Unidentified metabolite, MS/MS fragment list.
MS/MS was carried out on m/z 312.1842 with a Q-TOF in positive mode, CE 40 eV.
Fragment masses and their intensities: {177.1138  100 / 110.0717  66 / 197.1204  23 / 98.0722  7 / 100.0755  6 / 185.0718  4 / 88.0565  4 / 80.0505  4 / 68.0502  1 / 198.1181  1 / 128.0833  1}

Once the [M+H]+ adduct is accounted for, M = 312.1842 - 1.0073 = 311.1769 Da.
21 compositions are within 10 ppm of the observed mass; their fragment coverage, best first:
C14H22FN5O2 +3.8 ppm, 100%
C15H26N3O2P +2.1 ppm, 98%
C17H21N5O +7.4 ppm, 98%
Since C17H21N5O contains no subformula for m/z 88.0565, and C14H22FN5O2 yields C4H7FN+, the latter is preferred.
The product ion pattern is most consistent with C14H22FN5O2 (mass error +3.8 ppm, RDBE 6).
Fragment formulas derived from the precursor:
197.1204 C9H14FN4+, loss of C5H9NO2
185.0718 C8H10FN2O2+, loss of C6H13N3
177.1138 C9H13N4+, loss of C5H10FNO2
110.0717 C5H8N3+, loss of C9H15FN2O2
100.0755 C5H10NO+, loss of C9H13FN4O; methylene-morpholinium
98.0722 C4H8N3+, loss of C10H15FN2O2
88.0565 C4H7FN+, loss of C10H16N4O2
Fragmentation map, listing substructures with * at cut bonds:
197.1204 *C1CC(F)CN1Cc1n[nH]c(CC)n1
177.1138 *C1CC(*)N(Cc2n[nH]c(CC)n2)C1
110.0717 *Cc1n[nH]c(CC)n1
98.0722 *c1n[nH]c(CC)n1
Solution: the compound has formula C14H22FN5O2 and SMILES CCc1nc(CN2CC(F)CC2C(=O)N2CCOCC2)n[nH]1.
Stereo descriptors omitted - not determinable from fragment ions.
